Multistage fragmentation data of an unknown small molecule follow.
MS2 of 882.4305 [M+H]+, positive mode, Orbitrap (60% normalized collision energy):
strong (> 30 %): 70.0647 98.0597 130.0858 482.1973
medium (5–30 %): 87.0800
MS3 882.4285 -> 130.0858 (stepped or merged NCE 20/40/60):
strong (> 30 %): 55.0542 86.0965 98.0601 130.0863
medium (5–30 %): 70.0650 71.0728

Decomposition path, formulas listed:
C49H56N9O7+ -(C43H44N8O5)-> C6H12NO2+
1. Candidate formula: C49H55N9O7
2. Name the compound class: Amino acids, peptides, and analogues
3. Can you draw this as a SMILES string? COC(=O)NC(C(=O)N1CCCC1c1ncc(-c2ccc3c(c2)OC(c2ccccc2)n2c-3cc3cc(-c4cnc(C5CCCN5C(=O)C(NC(=O)OC)C(C)C)[nH]4)ccc32)[nH]1)C(C)C
4. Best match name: Elbasvir
